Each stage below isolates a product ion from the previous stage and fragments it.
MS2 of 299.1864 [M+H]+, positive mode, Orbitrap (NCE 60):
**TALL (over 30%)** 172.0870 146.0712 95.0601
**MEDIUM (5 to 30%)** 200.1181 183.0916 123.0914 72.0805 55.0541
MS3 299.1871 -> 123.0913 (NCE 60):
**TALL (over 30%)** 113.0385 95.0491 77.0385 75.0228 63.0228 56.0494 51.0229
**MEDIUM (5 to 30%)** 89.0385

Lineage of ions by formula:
C17H23N4O+ -(C10H12N2O)-> C7H11N2+
- Molecular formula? C17H22N4O
- Inferred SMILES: Cc1ccc(C#N)c(N2CCC(C(=O)N3CCCC3)CC2)n1
